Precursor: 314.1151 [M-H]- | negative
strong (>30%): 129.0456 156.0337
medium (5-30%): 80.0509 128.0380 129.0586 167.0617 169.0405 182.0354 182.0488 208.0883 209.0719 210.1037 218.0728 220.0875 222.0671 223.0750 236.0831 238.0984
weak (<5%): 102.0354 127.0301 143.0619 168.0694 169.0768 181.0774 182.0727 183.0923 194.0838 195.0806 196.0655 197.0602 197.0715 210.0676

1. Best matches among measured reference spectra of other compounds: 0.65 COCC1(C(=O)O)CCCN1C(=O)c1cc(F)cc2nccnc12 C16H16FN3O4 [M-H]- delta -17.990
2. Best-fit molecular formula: C16H17N3O4
3. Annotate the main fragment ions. 238.0984 C14H12N3O-, 222.0671 C13H8N3O-, 218.0728 C14H8N3-, 210.1037 C13H12N3-, 208.0883 C13H10N3-, 182.0488 C11H6N2O-, 156.0337 C9H4N2O-, 129.0456 C8H5N2-
4. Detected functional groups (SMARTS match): carboxylic acid; amide; methoxy; benzene ring; pyrrolidine
5. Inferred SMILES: COCC1(C(=O)O)CCCN1C(=O)c1cccc2nccnc12
6. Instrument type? Bruker timsTOF Pro 2
7. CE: 40 eV
8. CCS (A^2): 170.7
